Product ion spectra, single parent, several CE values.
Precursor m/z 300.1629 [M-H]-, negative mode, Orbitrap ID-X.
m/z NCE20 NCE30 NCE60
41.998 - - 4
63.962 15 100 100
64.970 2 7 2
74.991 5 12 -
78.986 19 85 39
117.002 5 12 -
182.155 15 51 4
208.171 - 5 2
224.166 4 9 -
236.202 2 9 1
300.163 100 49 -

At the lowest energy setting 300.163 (C15H26NO3S-) is the base peak; at the highest, 63.962 (O2S-) is.
Fragments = 182.155 C11H20NO-, 117.002 C4H5O2S-, 78.986 CH3O2S-, 74.991 C2H3OS-, 63.962 O2S-
Formula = C15H27NO3S
Smiles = CCCCC1CCC(C(=O)NC2CCS(=O)(=O)C2)CC1
